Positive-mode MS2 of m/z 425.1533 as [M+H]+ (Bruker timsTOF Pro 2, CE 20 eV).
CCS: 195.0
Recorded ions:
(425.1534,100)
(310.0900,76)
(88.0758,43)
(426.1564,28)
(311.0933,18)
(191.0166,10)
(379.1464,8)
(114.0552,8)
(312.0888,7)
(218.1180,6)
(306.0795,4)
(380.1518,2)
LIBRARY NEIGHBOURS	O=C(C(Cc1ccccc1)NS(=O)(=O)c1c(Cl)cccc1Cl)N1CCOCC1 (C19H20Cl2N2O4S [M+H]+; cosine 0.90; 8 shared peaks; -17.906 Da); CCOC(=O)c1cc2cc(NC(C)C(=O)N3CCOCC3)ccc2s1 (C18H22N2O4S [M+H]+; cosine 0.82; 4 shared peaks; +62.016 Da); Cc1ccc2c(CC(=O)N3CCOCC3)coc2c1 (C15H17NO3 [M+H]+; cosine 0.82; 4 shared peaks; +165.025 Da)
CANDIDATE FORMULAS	C23H24N2O4S (+0.8 ppm), C11H24F4N8OS2 (+2.3 ppm), C16H18F6N6O (+3.3 ppm), C12H30ClN4O8P (-7.0 ppm); 210 CHNOPSFCl formulas within 10 ppm
FORMULA	C23H24N2O4S
PRECURSOR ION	C23H25N2O4S+
GROUPS	amide, sulfonamide, benzene ring, morpholine
SMILES	O=C(C(Cc1ccccc1)NS(=O)(=O)c1ccc2ccccc2c1)N1CCOCC1
